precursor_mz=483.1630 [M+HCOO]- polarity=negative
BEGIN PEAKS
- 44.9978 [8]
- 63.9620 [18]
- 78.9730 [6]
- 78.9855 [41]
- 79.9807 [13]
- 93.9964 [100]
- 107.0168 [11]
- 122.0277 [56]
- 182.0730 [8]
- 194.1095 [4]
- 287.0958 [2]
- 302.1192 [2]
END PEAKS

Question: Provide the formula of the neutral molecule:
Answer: C21H30N2O4S2
Question: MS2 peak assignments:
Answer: 122.0277 C3H8NO2S-, 93.9964 CH4NO2S-, 79.9807 H2NO2S-, 78.9855 CH3O2S-, 63.9620 O2S-
Question: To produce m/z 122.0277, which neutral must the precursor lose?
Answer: C19H23NO4S
Question: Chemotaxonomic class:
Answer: Benzenoids > Benzene and substituted derivatives > Biphenyls and derivatives
Question: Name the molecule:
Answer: Mibampator
Question: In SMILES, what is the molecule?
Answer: CC(CNS(=O)(=O)C(C)C)c1ccc(-c2ccc(CCNS(C)(=O)=O)cc2)cc1
Question: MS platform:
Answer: Orbitrap ID-X
Question: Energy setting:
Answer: NCE 60%
